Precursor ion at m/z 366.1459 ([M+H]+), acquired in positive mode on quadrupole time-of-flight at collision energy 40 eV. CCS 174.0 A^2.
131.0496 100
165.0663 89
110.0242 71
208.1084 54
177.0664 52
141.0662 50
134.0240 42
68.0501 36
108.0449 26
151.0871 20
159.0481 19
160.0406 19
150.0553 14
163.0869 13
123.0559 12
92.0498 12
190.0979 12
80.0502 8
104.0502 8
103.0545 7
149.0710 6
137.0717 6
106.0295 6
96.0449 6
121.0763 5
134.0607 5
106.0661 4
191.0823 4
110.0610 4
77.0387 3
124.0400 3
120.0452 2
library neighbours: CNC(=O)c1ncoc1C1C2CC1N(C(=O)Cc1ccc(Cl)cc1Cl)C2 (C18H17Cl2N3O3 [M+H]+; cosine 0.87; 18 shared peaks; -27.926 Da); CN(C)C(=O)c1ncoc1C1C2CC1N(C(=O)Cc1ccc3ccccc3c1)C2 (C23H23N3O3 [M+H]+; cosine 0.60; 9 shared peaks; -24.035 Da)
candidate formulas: C13H16F5N7 (-0.3 ppm), C16H26F2NO2PS (-1.0 ppm), C13H19N9O2S (+1.0 ppm), C20H19N3O4 (+2.9 ppm), C14H21F2N3O6 (-3.3 ppm); 85 CHNOPSFCl formulas within 10 ppm
formula: C20H19N3O4
fragments: 208.1084 C10H14N3O2+; 177.0664 C9H9N2O2+; 165.0663 C8H9N2O2+; 131.0496 C9H7O+; 110.0242 C5H4NO2+
name: 5-{2-[2-(1-benzofuran-2-yl)acetyl]-2-azabicyclo[2.1.1]hexan-5-yl}-N-methyl-1,3-oxazole-4-carboxamide
smiles: CNC(=O)c1ncoc1C1C2CC1N(C(=O)Cc1cc3ccccc3o1)C2
